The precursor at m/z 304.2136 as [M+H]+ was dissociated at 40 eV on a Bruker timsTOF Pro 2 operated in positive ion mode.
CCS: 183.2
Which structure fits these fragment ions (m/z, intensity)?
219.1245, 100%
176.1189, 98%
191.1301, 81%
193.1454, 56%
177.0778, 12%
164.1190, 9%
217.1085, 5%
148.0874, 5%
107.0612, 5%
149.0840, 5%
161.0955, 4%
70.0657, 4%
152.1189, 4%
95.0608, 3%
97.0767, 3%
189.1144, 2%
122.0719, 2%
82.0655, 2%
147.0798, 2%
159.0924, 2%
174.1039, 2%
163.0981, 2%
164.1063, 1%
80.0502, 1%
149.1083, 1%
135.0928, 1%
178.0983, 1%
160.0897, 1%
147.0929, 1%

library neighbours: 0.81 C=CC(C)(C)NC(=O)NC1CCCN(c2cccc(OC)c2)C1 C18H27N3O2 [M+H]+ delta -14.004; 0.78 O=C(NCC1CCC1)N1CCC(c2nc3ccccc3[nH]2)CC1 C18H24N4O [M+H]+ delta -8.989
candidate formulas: C16H25N5O (+1.4 ppm), C16H33NS2 (+2.9 ppm), C14H30N3O2P (-4.1 ppm); 8 CHNOPSFCl formulas within 10 ppm
formula: C16H25N5O
fragments: 219.1245 C11H15N4O+, 191.1301 C10H15N4+, 176.1189 C10H14N3+
diagnostic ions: 70.0657 = pyrrolinium (proline/pyrrolidine immonium)
smiles: Cc1cc(CNC(=O)NC2CC2(C)C)nc(N2CCCC2)n1
name: 3-[(1S)-2,2-dimethylcyclopropyl]-1-{[6-methyl-2-(pyrrolidin-1-yl)pyrimidin-4-yl]methyl}urea
